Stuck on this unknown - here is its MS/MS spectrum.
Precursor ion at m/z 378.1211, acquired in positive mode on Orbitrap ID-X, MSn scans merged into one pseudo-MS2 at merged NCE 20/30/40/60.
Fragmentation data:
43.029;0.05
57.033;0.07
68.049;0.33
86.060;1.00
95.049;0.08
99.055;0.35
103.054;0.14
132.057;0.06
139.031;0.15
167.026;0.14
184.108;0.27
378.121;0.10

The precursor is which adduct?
[M+H]+
Give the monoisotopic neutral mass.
377.1142
What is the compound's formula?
C18H20ClN3O4
Number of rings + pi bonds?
10
Functional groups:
amide; alcohol; benzene ring; pyrrolidine; aryl chloride
Structural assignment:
C1(c2nnc(CC)o2)CC(O)CN1C(=O)C1COc2ccc(Cl)cc2C1
